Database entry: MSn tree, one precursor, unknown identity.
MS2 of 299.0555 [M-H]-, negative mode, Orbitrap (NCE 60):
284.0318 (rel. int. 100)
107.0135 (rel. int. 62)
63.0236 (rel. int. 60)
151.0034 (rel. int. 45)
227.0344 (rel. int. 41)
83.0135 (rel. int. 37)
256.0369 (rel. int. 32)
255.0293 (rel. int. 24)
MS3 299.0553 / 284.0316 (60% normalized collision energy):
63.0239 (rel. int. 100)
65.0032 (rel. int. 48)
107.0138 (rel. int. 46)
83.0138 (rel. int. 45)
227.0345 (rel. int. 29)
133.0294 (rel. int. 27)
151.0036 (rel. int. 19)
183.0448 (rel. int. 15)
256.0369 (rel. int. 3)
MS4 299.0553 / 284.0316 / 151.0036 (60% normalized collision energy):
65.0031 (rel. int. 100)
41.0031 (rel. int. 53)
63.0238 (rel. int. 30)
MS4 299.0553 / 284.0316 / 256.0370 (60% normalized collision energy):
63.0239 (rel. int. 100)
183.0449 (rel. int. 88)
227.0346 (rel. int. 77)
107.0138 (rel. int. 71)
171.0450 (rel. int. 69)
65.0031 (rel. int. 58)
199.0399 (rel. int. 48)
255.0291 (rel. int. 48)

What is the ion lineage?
C16H11O6-, minus CH3 gives C15H8O6-, minus CO gives C14H8O5-
- Which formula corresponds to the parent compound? C16H12O6
- Name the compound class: Phenylpropanoids and polyketides > Flavonoids > O-methylated flavonoids
- NP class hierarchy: Shikimates and Phenylpropanoids > Flavonoids > Flavones
- What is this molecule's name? Diosmetin
- Deduced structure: COc1ccc(-c2cc(=O)c3c(O)cc(O)cc3o2)cc1O
